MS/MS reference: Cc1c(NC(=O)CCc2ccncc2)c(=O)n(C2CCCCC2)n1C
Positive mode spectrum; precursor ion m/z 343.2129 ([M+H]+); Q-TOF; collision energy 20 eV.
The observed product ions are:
s (over 30%): m/z 261.1350,343.2131
m (5 to 30%): m/z 243.1248,325.2031
w (up to 5%): m/z 128.0825,210.1603
